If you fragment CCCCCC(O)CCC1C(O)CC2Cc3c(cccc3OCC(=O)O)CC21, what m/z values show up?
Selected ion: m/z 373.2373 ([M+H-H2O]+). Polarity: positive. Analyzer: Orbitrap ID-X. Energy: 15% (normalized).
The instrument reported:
81.0696,62 / 95.0853,145 / 97.1010,66 / 109.1010,103 / 137.1322,56 / 151.1478,268 / 165.1635,81 / 191.0699,225 / 197.0957,101 / 203.0699,340 / 215.0699,200 / 217.0856,179 / 231.1009,80 / 243.1009,664 / 257.1165,273 / 259.1322,57 / 271.1322,105 / 273.1478,88 / 309.2206,129 / 355.2256,999
